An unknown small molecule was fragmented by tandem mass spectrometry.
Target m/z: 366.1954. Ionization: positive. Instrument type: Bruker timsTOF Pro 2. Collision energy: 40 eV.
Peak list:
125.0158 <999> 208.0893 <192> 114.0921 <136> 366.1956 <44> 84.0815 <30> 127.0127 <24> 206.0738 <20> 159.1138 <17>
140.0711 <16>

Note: [M+H]+ assumed; M = 366.1954 - 1.0073 = 365.1881 Da.
Of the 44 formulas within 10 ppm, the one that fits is C19H28ClN3O2 (+3.1 ppm, RDBE 7).
Assigned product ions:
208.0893 C12H15ClN+, loss of C7H14N2O2
125.0158 C7H6Cl+, loss of C12H23N3O2; chlorobenzyl
114.0921 C6H12NO+, loss of C13H17ClN2O
Substructures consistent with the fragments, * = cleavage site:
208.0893 *C1CCN(Cc2ccc(Cl)cc2)CC1
125.0158 *Cc1ccc(Cl)cc1
114.0921 *C1CN(CC)CCO1
It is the C19H28ClN3O2 compound drawn as CCN1CCOC(C(=O)NC2CCN(Cc3ccc(Cl)cc3)CC2)C1.
